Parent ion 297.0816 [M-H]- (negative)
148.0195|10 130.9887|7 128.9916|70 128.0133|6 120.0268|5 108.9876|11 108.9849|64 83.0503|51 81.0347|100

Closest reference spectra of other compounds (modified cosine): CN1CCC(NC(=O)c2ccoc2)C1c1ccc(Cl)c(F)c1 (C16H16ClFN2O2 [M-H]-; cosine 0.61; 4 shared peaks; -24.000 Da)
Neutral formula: C14H16ClFN2O2
What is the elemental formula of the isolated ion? C14H15ClFN2O2-
Label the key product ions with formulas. 128.9916 C6H3ClF-; 128.0133 C8H2NO-; 108.9849 C6H2Cl-; 83.0503 C5H7O-; 81.0347 C5H5O-
SMILES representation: Clc1ccc(CNC(=O)C2CCCC(=O)N2C)cc1F
Which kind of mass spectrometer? Bruker timsTOF Pro 2
Which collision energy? 60 eV
Collision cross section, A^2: 169.4
